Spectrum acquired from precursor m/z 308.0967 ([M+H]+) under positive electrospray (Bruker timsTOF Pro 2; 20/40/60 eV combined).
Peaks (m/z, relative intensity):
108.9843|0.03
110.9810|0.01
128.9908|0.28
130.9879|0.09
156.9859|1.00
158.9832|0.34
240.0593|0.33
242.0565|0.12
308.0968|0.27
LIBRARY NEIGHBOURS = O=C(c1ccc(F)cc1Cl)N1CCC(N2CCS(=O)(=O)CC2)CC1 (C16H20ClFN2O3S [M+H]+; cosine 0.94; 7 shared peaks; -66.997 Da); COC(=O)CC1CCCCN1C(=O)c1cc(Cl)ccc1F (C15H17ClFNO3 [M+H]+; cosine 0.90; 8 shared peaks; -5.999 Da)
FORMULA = C15H15ClFN3O
SMILES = O=C(c1ccc(F)cc1Cl)N1CCCC(n2ccnc2)C1
